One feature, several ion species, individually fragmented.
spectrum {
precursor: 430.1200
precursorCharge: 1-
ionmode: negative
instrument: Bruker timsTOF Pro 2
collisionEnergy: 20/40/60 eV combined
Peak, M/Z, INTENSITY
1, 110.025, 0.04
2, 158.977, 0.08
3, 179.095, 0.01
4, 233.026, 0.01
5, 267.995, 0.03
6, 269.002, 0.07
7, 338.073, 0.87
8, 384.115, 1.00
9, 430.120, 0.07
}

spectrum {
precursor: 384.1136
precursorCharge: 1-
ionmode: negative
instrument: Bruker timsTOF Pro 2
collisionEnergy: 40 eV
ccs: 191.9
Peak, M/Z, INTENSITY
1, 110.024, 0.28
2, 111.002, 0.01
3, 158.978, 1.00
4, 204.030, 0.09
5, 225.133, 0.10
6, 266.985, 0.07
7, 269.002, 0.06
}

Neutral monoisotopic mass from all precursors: 385.1218 from 430.1200 as [M+HCOO]-, 385.1209 from 384.1136 as [M-H]-.
1. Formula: C19H25Cl2NO3
2. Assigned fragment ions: from the [M+HCOO]- precursor, 384.115 C19H24Cl2NO3-, 338.073 C17H18Cl2NO2-, 267.995 C12H8Cl2NO2-, 158.977 C7H5Cl2-, 110.025 C5H4NO2-
3. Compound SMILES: CCOC1CC(O)(CNC(=O)C2CC2c2cccc(Cl)c2Cl)C1(C)C
